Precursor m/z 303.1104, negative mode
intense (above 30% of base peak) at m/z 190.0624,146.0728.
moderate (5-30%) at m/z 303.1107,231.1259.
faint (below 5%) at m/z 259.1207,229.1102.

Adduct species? [M-H]-
Suggest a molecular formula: C14H16N4O4
Which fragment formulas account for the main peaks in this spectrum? 231.1259 C12H15N4O-; 229.1102 C12H13N4O-; 146.0728 C8H8N3-
Hydrogen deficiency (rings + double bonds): 9
Annotation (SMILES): n1(C)ncc2c(C(=O)N3CCOCC3C(=O)O)cc(C)nc21
Instrument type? Bruker timsTOF Pro 2
Energy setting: 20 eV
Collision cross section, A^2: 173.5
